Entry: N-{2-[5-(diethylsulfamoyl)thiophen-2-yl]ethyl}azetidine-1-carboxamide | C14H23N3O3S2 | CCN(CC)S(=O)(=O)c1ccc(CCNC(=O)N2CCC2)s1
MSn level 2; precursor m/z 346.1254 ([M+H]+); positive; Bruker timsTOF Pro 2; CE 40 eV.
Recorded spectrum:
m/z 182.100 intensiteit 36; m/z 152.017 intensiteit 18; m/z 136.043 intensiteit 19; m/z 124.022 intensiteit 23; m/z 113.071 intensiteit 14; m/z 111.026 intensiteit 37; m/z 109.011 intensiteit 8; m/z 97.011 intensiteit 9; m/z 93.057 intensiteit 14; m/z 92.050 intensiteit 8; m/z 84.044 intensiteit 100; m/z 72.081 intensiteit 18
